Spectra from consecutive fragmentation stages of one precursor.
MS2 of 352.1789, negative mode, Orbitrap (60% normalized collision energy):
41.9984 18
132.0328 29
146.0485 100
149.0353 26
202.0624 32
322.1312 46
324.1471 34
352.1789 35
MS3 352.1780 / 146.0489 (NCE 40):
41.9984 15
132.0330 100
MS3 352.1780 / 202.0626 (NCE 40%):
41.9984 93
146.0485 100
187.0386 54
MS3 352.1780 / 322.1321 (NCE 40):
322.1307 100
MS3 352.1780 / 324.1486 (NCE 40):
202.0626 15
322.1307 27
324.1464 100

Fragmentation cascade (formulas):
C19H22N5O2-, minus C11H16N3O gives C8H6N2O-
C19H22N5O2-, minus C9H14N2 gives C10H8N3O2-
C19H22N5O2-, minus C2H6 gives C17H16N5O2-
C19H22N5O2-, minus C2H4 gives C17H18N5O2-
adduct	[M-H]-
formula	C19H23N5O2
smiles	CCn1cc(C2CCN(C(=O)c3ccc4[nH]c(=O)n(C)c4c3)CC2)cn1
